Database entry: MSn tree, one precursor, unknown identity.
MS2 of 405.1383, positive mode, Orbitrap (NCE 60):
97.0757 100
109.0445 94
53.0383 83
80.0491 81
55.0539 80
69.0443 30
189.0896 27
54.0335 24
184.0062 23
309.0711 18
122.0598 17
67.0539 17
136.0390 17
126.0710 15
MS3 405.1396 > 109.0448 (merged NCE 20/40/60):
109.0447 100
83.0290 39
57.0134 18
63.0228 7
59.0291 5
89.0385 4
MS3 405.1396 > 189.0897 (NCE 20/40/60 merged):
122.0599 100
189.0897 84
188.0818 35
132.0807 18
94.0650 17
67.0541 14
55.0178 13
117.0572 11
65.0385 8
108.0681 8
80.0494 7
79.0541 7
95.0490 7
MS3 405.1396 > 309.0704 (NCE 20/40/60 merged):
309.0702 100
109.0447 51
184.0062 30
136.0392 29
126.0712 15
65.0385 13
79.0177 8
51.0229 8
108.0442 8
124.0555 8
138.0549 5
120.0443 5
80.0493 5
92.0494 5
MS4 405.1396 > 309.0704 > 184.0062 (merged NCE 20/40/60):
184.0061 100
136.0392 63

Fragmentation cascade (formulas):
C19H22FN4O3S+ -(C12H16N4O3S)-> C7H6F+
C19H22FN4O3S+ -(C9H11FNO2S)-> C10H11N3O+
Adduct: [M+H]+. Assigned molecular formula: C19H21FN4O3S. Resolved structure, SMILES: Cc1[nH]c(-c2nnc(C3CCC3)o2)c(C)c1S(=O)(=O)NCc1ccccc1F. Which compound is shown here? 5-(5-CYCLOBUTYL-1,3,4-OXADIAZOL-2-YL)-N-[(2-FLUOROPHENYL)METHYL]-2,4-DIMETHYL-1H-PYRROLE-3-SULFONAMIDE.
